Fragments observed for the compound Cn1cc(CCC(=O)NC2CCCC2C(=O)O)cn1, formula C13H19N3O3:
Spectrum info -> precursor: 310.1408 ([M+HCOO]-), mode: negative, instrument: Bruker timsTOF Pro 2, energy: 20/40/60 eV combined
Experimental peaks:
(310.141,100)
(264.136,81) (C13H18N3O3-)
(128.072,26) (C6H10NO2-)
(198.113,21)
(242.103,15)
(152.083,9) (C7H10N3O-)
(180.104,7)
CCS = 172.2
